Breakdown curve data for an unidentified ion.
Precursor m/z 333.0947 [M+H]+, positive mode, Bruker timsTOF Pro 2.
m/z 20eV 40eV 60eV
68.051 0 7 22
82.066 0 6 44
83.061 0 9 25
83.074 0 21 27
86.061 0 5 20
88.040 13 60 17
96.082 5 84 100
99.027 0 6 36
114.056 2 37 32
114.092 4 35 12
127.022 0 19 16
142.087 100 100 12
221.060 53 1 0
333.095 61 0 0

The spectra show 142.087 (C7H12NO2+) as the strongest signal at low energy, with 96.082 (C6H10N+) taking its place at high energy.
Question: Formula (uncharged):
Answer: C13H20N2O4S2
Question: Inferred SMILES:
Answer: Cc1cc(S(=O)(=O)NC2CCN(CC(=O)O)CC2)sc1C
Question: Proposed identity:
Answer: 2-[4-(4,5-dimethylthiophene-2-sulfonamido)piperidin-1-yl]acetic acid
